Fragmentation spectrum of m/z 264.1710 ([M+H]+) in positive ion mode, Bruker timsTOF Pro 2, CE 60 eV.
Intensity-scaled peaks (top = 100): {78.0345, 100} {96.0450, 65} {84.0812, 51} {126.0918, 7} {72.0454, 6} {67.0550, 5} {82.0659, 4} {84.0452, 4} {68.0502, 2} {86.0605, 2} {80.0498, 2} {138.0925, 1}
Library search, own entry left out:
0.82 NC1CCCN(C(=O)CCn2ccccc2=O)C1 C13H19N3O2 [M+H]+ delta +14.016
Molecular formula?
C14H21N3O2
Key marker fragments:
84.0812 = tetrahydropyridinium (piperidine type)
Can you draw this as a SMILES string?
c1cccnc1OC1CCN(C(=O)CCNC)CC1
